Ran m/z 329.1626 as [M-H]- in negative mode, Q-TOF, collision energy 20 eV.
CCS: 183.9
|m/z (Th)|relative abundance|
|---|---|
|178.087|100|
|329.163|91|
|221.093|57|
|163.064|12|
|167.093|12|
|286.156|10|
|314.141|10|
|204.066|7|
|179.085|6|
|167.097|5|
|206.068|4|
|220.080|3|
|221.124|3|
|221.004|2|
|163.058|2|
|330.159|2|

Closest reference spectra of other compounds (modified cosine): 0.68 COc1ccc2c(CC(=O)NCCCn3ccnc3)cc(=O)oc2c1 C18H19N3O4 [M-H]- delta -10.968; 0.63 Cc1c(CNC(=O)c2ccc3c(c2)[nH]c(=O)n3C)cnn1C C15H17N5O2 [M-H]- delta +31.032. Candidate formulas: C10H22N10OS (0.0 ppm), C17H22N4O3 (+2.1 ppm), C17H30O2S2 (+3.5 ppm), C14H28F2O4S (+6.8 ppm); 38 CHNOPSFCl formulas within 10 ppm. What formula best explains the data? C17H22N4O3. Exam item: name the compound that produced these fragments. 1-(8-methoxy-3,4-dihydro-2H-1-benzopyran-3-yl)-3-[2-(1-methyl-1H-pyrazol-5-yl)ethyl]urea. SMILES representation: COc1cccc2c1OCC(NC(=O)NCCc1ccnn1C)C2.
